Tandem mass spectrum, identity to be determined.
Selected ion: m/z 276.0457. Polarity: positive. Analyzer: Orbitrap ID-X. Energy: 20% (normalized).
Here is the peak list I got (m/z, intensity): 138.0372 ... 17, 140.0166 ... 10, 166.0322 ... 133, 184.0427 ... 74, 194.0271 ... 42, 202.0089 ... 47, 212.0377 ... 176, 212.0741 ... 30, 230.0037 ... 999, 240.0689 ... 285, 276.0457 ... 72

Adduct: [M+H]+
Formula: C11H14ClNO3S
Smiles: OC(=C(C(=O)OCC)c1nc(C)cs1)C(C)Cl
